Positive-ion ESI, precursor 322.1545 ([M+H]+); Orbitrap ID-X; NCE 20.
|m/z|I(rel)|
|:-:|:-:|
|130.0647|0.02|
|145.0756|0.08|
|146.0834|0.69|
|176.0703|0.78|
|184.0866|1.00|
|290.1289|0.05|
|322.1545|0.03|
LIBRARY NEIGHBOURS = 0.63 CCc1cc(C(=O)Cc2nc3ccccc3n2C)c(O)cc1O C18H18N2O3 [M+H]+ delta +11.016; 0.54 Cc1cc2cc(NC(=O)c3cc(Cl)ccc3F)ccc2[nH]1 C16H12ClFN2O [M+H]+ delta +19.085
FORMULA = C19H19N3O2
PRECURSOR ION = C19H20N3O2+
SMILES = COc1ccc(C(C#N)N2CCC(c3ccccc3)=N2)cc1OC
